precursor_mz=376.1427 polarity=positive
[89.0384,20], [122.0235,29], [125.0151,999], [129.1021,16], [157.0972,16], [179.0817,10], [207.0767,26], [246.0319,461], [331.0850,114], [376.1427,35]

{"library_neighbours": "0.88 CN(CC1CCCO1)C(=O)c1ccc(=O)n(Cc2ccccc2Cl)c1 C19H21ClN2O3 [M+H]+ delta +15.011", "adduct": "[M+H]+", "formula": "C19H22ClN3O3", "precursor_ion": "C19H23ClN3O3+", "diagnostic_ions": "125.0151 = chlorobenzyl", "rdbe": "10", "smiles": "CCN(CC(=O)N(C)C)C(=O)c1ccc(=O)n(Cc2ccccc2Cl)c1", "instrument": "Orbitrap ID-X", "collision_energy": "merged NCE 20/30/60"}
